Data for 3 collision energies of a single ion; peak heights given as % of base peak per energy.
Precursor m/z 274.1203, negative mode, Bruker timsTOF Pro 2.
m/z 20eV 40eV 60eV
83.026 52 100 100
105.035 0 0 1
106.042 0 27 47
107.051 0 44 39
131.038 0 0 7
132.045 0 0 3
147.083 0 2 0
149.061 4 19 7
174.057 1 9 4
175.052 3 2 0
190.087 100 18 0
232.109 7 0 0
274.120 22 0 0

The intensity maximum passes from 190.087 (C11H12NO2-) at low energy to 83.026 (C3H3N2O-) at high energy.
What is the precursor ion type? [M-H]-. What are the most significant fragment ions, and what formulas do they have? 190.087 C11H12NO2-; 107.051 C7H7O-; 106.042 C5H4N3-; 83.026 C3H3N2O-. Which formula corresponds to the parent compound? C14H17N3O3. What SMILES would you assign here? c1cc(C(=O)NC(C)(C)c2noc(C)n2)cc(O)c1C.
